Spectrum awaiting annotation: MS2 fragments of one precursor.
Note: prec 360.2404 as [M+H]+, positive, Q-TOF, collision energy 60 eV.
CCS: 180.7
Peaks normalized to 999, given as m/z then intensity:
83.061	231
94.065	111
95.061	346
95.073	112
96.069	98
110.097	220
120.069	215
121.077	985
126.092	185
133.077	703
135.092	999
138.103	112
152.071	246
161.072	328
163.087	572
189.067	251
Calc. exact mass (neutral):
359.2321
Elemental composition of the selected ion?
C19H30N5O2+
How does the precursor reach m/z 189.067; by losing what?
C9H21N3
Composition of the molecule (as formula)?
C19H29N5O2
Double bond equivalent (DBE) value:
8
Assigned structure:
CCN1C(=O)CCC(C(=O)NCC2=CCN(C)CC2)C1c1nccn1C
